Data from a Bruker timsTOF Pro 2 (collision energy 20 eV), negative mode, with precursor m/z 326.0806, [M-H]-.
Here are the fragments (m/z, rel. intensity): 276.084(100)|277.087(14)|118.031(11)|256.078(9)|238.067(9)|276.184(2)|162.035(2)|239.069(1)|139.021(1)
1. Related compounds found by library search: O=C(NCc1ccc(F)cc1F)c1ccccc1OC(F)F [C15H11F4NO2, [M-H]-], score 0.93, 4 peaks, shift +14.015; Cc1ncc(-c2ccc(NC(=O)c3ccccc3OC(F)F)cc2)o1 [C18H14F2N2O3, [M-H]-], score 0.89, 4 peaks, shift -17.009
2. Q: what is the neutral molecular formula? C16H13F4NO2
3. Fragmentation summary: 276.084 C15H12F2NO2-; 256.078 C15H11FNO2-; 238.067 C15H9FNO-
4. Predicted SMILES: CC(NC(=O)c1ccccc1OC(F)F)c1ccc(F)cc1F
